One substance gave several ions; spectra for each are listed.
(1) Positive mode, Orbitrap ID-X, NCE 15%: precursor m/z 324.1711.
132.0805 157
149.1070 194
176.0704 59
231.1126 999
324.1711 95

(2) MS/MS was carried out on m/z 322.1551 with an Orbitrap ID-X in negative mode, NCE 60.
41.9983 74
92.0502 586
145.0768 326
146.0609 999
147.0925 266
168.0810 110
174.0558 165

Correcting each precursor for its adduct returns 323.1638 from 324.1711 as [M+H]+; 323.1624 from 322.1551 as [M-H]-.
Determine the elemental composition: C19H21N3O2
Note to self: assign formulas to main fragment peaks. from the [M+H]+ precursor, 231.1126 C13H15N2O2+, 176.0704 C10H10NO2+, 149.1070 C9H13N2+, 132.0805 C9H10N+
Annotation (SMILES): CC(=NNC(=O)CCC(=O)Nc1ccccc1)c1ccc(C)cc1
